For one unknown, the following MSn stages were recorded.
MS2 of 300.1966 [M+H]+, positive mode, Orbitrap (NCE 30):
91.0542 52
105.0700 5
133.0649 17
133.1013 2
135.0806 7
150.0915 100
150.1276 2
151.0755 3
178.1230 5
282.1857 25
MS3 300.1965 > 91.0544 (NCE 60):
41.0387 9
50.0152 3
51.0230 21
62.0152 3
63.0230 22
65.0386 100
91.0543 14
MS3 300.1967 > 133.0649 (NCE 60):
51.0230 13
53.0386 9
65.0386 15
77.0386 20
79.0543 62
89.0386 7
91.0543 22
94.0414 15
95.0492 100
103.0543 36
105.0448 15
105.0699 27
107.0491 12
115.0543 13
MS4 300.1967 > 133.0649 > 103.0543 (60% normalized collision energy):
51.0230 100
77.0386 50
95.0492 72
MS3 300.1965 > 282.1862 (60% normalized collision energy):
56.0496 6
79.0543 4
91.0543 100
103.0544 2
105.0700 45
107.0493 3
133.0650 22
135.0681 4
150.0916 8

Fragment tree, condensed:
C19H26NO2+ -(C12H19NO2)-> C7H7+
C19H26NO2+ -(C10H17NO)-> C9H9O+ -(CH2O)-> C8H7+
C19H26NO2+ -(H2O)-> C19H24NO+
- Identify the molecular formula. C19H25NO2
- In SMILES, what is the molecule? CC(CCc1ccccc1)NC(C)C(O)c1ccc(O)cc1
- Identify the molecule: Lopac-N-153
